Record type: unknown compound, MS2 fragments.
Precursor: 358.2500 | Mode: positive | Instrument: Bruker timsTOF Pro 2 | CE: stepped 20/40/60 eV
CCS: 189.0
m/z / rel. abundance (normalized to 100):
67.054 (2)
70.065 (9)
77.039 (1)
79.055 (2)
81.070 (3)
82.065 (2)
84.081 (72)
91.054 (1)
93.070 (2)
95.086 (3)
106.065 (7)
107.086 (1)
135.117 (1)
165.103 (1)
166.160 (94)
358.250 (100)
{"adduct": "[M+H]+", "formula": "C21H31N3O2", "smiles": "NC(=O)CCN(C(=O)CN1CCCC1C1CCCCC1)c1ccccc1"}
